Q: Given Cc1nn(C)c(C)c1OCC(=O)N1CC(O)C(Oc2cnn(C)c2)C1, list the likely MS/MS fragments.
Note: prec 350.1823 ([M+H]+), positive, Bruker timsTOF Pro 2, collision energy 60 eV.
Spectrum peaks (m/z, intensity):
> 30 %: 68.050	82.066	98.060	99.056	109.076	125.071	127.086	139.087
CCS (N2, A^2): 178.3
